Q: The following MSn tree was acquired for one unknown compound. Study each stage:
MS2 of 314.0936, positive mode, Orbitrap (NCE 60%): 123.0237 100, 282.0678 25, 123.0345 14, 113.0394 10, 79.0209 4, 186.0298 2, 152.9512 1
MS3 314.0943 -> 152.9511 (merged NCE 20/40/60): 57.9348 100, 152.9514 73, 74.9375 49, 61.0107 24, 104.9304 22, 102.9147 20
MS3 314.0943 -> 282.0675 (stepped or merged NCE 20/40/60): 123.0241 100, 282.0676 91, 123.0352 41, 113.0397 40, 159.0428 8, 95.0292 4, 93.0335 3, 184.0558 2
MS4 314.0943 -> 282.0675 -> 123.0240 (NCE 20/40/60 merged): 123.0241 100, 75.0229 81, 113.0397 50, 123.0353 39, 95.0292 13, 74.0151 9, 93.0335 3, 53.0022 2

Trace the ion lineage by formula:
C16H13FN3O3+ -(CH4O)-> C15H9FN3O2+ -(C8H5N3O)-> C7H4FO+
- Anyone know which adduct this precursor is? [M+H]+
- So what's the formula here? C16H12FN3O3
- Chemical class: Benzophenones
- What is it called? Flubendazole
- Inferred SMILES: COC(=O)Nc1nc2ccc(C(=O)c3ccc(F)cc3)cc2[nH]1
